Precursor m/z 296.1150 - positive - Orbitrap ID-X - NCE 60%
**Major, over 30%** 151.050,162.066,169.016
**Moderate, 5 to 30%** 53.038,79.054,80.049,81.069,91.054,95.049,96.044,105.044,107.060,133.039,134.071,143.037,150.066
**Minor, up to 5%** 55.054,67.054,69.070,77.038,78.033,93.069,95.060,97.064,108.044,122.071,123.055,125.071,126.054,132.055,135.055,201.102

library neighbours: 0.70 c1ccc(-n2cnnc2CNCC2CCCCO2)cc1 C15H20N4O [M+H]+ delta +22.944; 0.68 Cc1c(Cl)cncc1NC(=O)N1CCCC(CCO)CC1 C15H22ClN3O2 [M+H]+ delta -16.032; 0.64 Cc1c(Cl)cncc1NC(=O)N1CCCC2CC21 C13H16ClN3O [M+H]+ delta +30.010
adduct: [M+H]+
candidate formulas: C8H18F4N3O2P (+1.5 ppm), C14H18ClN3O2 (-3.5 ppm), C7H17F4N5OS (-4.3 ppm); 16 CHNOPSFCl formulas within 5 ppm
formula: C14H18ClN3O2
fragments: 169.016 C7H6ClN2O+, 162.066 C8H8N3O+, 150.066 C7H8N3O+, 105.044 C6H5N2+, 96.044 C5H6NO+, 95.049 C6H7O+, 81.069 C6H9+, 79.054 C6H7+
groups: urea; pyridine; aryl chloride
smiles: Cc1c(Cl)cncc1NC(=O)N1CCC12CCOCC2
